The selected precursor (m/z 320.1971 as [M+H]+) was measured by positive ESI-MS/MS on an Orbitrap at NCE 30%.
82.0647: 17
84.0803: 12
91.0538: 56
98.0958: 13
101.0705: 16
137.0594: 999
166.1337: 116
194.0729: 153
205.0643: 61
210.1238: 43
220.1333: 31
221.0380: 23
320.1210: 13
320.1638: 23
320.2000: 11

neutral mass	319.1896
candidate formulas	C17H25N3O3 (+0.7 ppm), C14H26FN3O4 (-2.9 ppm), C12H26ClN7O (+3.4 ppm), C12H25F4N3O2 (+4.8 ppm); 8 CHNOPSFCl formulas within 5 ppm
formula	C17H25N3O3
smiles	CCCc1occc1C(=O)N1CCC(N2CCCNC2=O)CC1
